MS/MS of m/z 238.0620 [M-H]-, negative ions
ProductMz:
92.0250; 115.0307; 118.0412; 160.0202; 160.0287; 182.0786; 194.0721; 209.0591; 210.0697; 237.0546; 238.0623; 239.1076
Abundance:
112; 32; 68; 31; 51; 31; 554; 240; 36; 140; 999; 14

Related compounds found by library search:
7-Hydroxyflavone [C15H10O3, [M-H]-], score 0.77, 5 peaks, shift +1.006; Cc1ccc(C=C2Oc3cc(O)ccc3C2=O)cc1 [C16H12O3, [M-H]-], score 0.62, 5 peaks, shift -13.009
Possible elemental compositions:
C13H9N3O2 (-0.8 ppm), C5H11ClFN7O (-2.0 ppm), C8H12F3N3S (-4.7 ppm), C7H15Cl2N5 (-4.9 ppm), C12H14ClNO2 (-8.5 ppm); 14 CHNOPSFCl formulas within 10 ppm
Molecular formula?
C13H9N3O2
Assign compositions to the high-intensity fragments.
194.0721 C12H8N3-; 160.0287 C8H4N2O2-; 118.0412 C6H4N3-; 115.0307 C7H3N2-
Output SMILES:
Oc1cccc(-c2nc(-c3ccncc3)no2)c1
Instrument:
Bruker timsTOF Pro 2
Energy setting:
20/40/60 eV combined
Collision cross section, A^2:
163.8
